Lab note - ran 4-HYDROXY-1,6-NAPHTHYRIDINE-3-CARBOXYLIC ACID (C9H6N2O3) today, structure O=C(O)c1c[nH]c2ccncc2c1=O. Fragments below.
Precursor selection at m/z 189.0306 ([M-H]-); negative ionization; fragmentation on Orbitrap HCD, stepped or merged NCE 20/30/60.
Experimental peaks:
│ m/e │ I │
│ 65.9982 │ 3 │
│ 103.0300 │ 6 │
│ 118.0297 │ 5 │
│ 145.0403 │ 100 │
│ 189.0302 │ 41 │
